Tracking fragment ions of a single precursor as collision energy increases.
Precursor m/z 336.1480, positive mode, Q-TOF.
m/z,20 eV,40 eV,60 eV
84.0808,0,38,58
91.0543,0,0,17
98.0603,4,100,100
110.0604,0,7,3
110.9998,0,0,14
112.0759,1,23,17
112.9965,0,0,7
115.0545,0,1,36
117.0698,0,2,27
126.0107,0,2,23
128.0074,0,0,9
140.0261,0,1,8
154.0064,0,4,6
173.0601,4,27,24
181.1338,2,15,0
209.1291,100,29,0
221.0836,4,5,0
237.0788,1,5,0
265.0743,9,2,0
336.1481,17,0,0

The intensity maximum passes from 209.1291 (C11H17N2O2+) at low energy to 98.0603 (C5H8NO+) at high energy.
Adduct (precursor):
[M+H]+
Composition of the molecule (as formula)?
C17H22ClN3O2
Any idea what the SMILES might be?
O=C(Nc1cccc(Cl)c1)C1CCCN(C(=O)N2CCCC2)C1
